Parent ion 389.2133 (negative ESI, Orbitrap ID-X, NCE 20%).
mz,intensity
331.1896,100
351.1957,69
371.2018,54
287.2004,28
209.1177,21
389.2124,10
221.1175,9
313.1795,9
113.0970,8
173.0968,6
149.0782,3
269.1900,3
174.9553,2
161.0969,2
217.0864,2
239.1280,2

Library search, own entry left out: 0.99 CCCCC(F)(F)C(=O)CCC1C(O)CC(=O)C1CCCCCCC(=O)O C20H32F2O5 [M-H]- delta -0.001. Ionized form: [M-H]-. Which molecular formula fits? C20H32F2O5. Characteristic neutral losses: H2O (water) to 371.2018. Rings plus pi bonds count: 4. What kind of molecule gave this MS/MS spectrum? Fatty Acyls / Eicosanoids. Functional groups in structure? carboxylic acid; ketone; alcohol. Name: Lubiprostone. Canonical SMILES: FC(F)(CCCC)C1(O)CCC2C(CC(=O)C2CCCCCCC(=O)O)O1.
